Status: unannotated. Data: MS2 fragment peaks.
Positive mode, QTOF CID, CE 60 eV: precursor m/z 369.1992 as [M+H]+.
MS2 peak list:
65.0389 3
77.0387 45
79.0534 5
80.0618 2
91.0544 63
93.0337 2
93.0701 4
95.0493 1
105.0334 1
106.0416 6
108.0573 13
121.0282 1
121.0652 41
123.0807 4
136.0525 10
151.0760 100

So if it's [M+H]+, the molecule itself is 369.1992 - 1.0073 = 368.1919 Da.
Of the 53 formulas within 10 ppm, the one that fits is C19H26F2N2O3 (+2.1 ppm, RDBE 7).
Which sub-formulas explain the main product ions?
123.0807 C8H11O+, loss of C11H16F2N2O2
121.0652 C8H9O+, loss of C11H18F2N2O2
108.0573 C7H8O+, loss of C12H19F2N2O2
106.0416 C7H6O+, loss of C12H21F2N2O2
91.0544 C7H7+, loss of C12H20F2N2O3; benzyl/tropylium
79.0534 C6H7+, loss of C13H20F2N2O3
77.0387 C6H5+, loss of C13H22F2N2O3; phenyl
Thus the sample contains N-{1-[(3,5-dimethoxyphenyl)methyl]pyrrolidin-3-yl}-3,3-difluorocyclopentane-1-carboxamide (C19H26F2N2O3), drawn as COc1cc(CN2CCC(NC(=O)C3CCC(F)(F)C3)C2)cc(OC)c1.
Because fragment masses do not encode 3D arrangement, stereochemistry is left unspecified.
